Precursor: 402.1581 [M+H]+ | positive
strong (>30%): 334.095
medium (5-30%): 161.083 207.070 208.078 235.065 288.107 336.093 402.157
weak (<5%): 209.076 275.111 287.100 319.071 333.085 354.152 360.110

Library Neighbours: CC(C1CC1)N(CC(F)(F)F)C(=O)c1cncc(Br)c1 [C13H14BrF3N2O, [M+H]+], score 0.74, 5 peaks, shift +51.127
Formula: C17H22F3N5OS
Smiles: CSc1nc2nc(C)c(CC(=O)N(CC(F)(F)F)C(C)C3CC3)c(C)n2n1
Instrument: Bruker timsTOF Pro 2
Collision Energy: 40 eV
Ccs: 192.0
